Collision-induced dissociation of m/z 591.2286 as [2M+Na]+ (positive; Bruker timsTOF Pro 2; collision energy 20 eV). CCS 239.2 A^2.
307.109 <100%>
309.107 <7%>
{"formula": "C13H20N2O3S", "precursor_ion": "C26H40N4NaO6S2+"}
